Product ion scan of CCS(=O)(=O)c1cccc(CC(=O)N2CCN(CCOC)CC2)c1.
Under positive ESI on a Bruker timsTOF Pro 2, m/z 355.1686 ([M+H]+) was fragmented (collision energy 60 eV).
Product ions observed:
abundant (above 30% of base peak) | 183.0483, 155.0168, 187.0998, 90.0467, 113.1076
less abundant (5-30%) | 91.0542, 84.0810, 89.0390, 107.0496, 109.0111, 84.0685, 172.0762
Collision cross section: 181.0
